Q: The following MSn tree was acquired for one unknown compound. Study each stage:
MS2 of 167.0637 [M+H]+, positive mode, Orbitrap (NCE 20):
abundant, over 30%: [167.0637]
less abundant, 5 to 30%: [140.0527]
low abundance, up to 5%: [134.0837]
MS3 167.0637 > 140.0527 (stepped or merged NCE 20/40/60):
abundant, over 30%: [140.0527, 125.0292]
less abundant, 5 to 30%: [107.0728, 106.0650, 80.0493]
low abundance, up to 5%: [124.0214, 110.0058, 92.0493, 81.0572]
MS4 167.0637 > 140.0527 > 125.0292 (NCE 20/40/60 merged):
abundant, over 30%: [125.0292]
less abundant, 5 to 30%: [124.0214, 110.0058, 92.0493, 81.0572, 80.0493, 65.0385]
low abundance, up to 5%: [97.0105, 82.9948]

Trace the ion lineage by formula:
C8H11N2S+ -(CHN)-> C7H10NS+ -(CH3)-> C6H7NS+
Formula	C8H10N2S
Smiles	CCc1cc(C(=N)S)ccn1
Name	ethionamide
